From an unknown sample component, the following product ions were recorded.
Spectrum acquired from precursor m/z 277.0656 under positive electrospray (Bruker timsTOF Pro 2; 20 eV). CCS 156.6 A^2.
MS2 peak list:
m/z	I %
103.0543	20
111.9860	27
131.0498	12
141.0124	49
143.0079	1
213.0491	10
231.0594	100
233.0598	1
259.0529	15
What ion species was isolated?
[M+H]+
What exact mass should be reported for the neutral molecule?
276.0569
Composition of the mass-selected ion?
C13H13N2O3S+
Annotate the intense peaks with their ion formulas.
259.0529 C13H11N2O2S+, 231.0594 C12H11N2OS+, 141.0124 C5H5N2OS+, 111.9860 C4H2NOS+, 103.0543 C8H7+
Peak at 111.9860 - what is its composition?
C4H2NOS+
What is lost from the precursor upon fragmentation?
H2O (water) to 259.0529; CH2O2 (formic acid (or H2O + CO)) to 231.0594
Deduce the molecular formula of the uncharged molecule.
C13H12N2O3S
Rings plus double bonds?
9
Identify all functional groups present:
carboxylic acid, amide, benzene ring, thiazole
Connectivity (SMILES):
c1ccc(C(CNC(=O)c2cscn2)C(=O)O)cc1
Structure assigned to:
2-phenyl-3-[(1,3-thiazol-4-yl)formamido]propanoic acid
